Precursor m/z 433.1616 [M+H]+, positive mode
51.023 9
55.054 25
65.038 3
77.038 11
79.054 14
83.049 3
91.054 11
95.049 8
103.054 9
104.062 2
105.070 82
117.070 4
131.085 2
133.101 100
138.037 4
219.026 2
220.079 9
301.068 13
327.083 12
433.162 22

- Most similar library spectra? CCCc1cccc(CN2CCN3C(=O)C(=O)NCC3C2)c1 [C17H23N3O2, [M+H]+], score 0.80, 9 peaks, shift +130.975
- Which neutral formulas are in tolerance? C13H30FN6O3PS2 (+0.2 ppm), C22H28N2O3S2 (+0.4 ppm), C19H26F2N2O5S (+2.9 ppm), C21H23F2N4O2P (+3.8 ppm); 108 CHNOPSFCl formulas within 5 ppm
- Formula: C22H28N2O3S2
- Annotate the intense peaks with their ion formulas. 327.083 C14H19N2O3S2+, 301.068 C12H17N2O3S2+, 133.101 C10H13+, 105.070 C8H9+, 91.054 C7H7+, 79.054 C6H7+, 77.038 C6H5+, 55.054 C4H7+
- How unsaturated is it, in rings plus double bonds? 10
- Please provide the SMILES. CCc1ccc(C(C)NS(=O)(=O)c2cc3c(s2)CCN(C(=O)C2CCC2)C3)cc1
- What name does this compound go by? 5-CYCLOBUTANECARBONYL-N-[1-(4-ETHYLPHENYL)ETHYL]-4H,5H,6H,7H-THIENO[3,2-C]PYRIDINE-2-SULFONAMIDE
- MS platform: Orbitrap ID-X, MSn scans merged into one pseudo-MS2
- Collision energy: NCE 20/30/40/60 merged
